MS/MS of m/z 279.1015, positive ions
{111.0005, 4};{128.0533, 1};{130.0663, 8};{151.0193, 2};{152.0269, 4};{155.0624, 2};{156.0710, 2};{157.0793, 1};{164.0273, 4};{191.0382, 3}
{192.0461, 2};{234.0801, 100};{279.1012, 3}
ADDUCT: [M+H]+
FORMULA: C13H15ClN4O
SMILES: Cc1cc(NC(C)C(N)=O)nn1-c1cccc(Cl)c1
NAME: 2-{[1-(3-chlorophenyl)-5-methyl-1H-pyrazol-3-yl]amino}propanamide
INSTRUMENT: Bruker timsTOF Pro 2
COLLISION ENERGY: 20/40/60 eV combined
CCS: 164.6
